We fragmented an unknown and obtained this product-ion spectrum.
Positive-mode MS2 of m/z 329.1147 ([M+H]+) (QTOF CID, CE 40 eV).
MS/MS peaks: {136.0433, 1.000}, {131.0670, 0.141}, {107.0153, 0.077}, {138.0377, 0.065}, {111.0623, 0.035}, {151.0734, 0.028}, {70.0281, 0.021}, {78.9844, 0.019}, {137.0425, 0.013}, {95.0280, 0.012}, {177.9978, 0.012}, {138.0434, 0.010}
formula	C12H19F3N2O3S
smiles	O=C(NC1CCCC(C(F)(F)F)C1)N1CCS(=O)(=O)CC1
